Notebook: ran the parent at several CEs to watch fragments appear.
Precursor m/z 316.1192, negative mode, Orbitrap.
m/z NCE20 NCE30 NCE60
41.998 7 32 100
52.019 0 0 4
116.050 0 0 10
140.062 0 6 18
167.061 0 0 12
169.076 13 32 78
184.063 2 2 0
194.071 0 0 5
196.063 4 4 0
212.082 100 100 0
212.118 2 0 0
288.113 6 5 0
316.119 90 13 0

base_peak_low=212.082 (C12H10N3O-); base_peak_high=41.998 (CNO-)
What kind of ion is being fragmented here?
[M-H]-
Top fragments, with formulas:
212.082 C12H10N3O-, 169.076 C11H9N2-, 167.061 C11H7N2-, 41.998 CNO-
Which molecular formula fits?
C18H15N5O
Identify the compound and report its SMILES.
O=C(NN=Cc1cccnc1)c1[nH]nc2c1CCc1ccccc1-2
Name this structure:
N'-(3-pyridinylmethylene)-4,5-dihydro-1H-benzo[g]indazole-3-carbohydrazide
